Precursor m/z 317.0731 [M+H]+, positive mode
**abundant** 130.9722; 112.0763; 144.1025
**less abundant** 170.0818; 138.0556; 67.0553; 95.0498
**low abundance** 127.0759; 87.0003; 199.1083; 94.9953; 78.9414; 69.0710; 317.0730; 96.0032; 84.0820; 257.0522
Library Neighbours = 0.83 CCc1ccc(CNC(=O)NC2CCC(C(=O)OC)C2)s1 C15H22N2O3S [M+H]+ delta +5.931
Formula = C13H17ClN2O3S
Fragments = 170.0818 C8H12NO3+, 144.1025 C7H14NO2+, 138.0556 C7H8NO2+, 130.9722 C5H4ClS+, 127.0759 C7H11O2+, 112.0763 C6H10NO+, 95.0498 C6H7O+, 67.0553 C5H7+
Groups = ester; methoxy; urea; thiophene; aryl chloride
Smiles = C(NC(=O)NC1CCC(C(=O)OC)C1)c1ccc(Cl)s1
Instrument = Bruker timsTOF Pro 2
Collision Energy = stepped 20/40/60 eV
